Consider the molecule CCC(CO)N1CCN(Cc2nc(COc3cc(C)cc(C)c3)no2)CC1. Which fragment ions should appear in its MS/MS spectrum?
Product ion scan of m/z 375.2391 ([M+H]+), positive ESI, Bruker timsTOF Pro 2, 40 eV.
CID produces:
strong (>30%): 98.0846 171.1499
medium (5-30%): 128.1077 153.1393
weak (<5%): 70.0658 82.0656 97.0765 105.0703 114.0917 135.0813 141.1393
CCS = 185.0
